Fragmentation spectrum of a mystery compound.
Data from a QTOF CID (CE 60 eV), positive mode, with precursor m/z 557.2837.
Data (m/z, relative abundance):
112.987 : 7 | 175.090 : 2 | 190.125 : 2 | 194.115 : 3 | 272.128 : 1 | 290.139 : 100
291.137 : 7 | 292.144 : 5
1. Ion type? [2M+Na]+
2. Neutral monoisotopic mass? 267.1471
3. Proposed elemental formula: C14H21NO4
4. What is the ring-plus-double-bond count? 5
5. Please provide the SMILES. CCOC1CC(O)(CNC(=O)c2ccco2)C1(C)C
